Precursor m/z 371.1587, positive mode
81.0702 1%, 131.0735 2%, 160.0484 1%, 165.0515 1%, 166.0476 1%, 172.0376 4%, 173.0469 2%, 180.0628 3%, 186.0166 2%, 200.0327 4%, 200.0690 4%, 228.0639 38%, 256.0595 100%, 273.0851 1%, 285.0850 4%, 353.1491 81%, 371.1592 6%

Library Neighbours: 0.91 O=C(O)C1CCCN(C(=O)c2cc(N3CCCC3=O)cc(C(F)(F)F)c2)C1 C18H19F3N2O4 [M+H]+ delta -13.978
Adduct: [M+H]+
Formula: C18H21F3N2O3
Smiles: CC1(O)CCN(C(=O)c2cc(N3CCCC3=O)cc(C(F)(F)F)c2)CC1
Name: 1-[3-(4-hydroxy-4-methylpiperidine-1-carbonyl)-5-(trifluoromethyl)phenyl]pyrrolidin-2-one
Instrument: Bruker timsTOF Pro 2
Collision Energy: 20/40/60 eV combined
Ccs: 188.0
